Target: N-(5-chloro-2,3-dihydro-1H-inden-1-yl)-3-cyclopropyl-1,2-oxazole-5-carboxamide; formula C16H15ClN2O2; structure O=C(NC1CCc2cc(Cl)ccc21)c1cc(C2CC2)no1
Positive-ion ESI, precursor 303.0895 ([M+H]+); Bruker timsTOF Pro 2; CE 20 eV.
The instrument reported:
# +++ (>30%)
303.0897 [C16H16ClN2O2+] 151.0312 [C9H8Cl+] 153.0667 [C7H9N2O2+]
# ++ (5-30%)
82.0668 [C5H8N+] 68.0495 [C4H6N+]
# + (<5%)
110.0590 [C6H8NO+] 108.0430 [C6H6NO+]
CCS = 181.0
